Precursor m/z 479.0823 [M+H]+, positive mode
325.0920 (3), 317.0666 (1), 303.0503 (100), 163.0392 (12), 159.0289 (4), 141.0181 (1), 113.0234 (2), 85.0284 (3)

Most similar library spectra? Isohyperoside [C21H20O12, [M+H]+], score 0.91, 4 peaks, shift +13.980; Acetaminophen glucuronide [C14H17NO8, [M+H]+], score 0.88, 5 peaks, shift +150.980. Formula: C21H18O13. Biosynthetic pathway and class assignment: Shikimates and Phenylpropanoids; Flavonoids; Flavonols. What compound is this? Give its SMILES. O=C(O)C1OC(Oc2c(-c3ccc(O)c(O)c3)oc3cc(O)cc(O)c3c2=O)C(O)C(O)C1O. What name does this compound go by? quercetin 3-O-glucuronide. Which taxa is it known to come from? Vitis vinifera, Betula pendula, Reynoutria japonica and others. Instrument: Orbitrap ID-X. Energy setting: NCE 20.
